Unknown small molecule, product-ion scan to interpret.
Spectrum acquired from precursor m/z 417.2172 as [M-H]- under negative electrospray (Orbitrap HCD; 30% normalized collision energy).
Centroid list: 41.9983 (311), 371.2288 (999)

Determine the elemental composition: C18H34N4O5S
Canonical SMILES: NCCOCCOCCOCCNC(=O)CCCCC1SCC2NC(=O)NC21
What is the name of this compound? Biotin-PEG3-Amine
